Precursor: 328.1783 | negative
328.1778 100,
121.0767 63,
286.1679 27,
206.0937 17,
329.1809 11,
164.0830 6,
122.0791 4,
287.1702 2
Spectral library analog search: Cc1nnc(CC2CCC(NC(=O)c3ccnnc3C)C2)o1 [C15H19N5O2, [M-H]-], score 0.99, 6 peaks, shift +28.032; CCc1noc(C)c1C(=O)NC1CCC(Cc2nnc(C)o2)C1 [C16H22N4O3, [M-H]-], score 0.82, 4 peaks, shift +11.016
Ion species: [M-H]-
Provide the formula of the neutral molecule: C17H23N5O2
MS2 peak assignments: 286.1679 C15H20N5O-, 206.0937 C10H12N3O2-, 164.0830 C8H10N3O-, 121.0767 C7H9N2-
Moieties: amide
Annotated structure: CCc1cc(C(=O)NC2CCC(Cc3nnc(C)o3)C2)c(C)nn1
Which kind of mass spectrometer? Bruker timsTOF Pro 2
CE: 20/40/60 eV combined
Collision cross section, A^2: 186.1
